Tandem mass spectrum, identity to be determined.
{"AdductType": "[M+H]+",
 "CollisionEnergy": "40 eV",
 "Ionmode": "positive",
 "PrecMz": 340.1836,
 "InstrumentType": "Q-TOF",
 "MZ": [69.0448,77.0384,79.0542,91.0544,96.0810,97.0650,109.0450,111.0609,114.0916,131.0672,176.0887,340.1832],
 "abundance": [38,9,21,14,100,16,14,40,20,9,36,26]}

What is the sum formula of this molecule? C17H23F2N3O2
Report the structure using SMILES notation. O=C(NC1CC(Cn2ccnc2)CC1O)C1CC2(C1)CC(F)(F)C2
Title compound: rac-6,6-difluoro-N-[(1R,2R)-2-hydroxy-4-[(1H-imidazol-1-yl)methyl]cyclopentyl]spiro[3.3]heptane-2-carboxamide
